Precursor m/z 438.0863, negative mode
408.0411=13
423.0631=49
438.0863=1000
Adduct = [M-H]-
Candidate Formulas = C22H18ClN3O5 (+0.2 ppm), C23H13F4N3O2 (-1.9 ppm), C19H9F4N9 (+4.3 ppm); 132 CHNOPSFCl formulas within 5 ppm
Formula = C22H18ClN3O5
Fragments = 423.0631 C21H14ClN3O5-
Smiles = COc1cc(C(=O)Nc2ccc(Cl)c(-c3nc4ncccc4o3)c2)cc(OC)c1OC
Instrument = Orbitrap ID-X
Collision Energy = NCE 20%
